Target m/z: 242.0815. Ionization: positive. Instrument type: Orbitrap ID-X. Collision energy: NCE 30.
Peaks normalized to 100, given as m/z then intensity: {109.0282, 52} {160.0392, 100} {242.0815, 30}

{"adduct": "[M+H-H2O]+", "candidate_formulas": "C14H13NO4 (+1.3 ppm), C7H13N7O2S (-1.4 ppm), C7H19ClN3O3P (-1.8 ppm), C15H9N5 (-3.9 ppm), C9H14ClN5O2 (+4.6 ppm); 11 CHNOPSFCl formulas within 5 ppm", "formula": "C14H13NO4", "precursor_ion": "C14H12NO3+", "fragments": "160.0392 C9H6NO2+, 109.0282 C6H5O2+", "smiles": "Cc1cccc(C(=O)O)c1NC(=O)c1ccoc1C"}
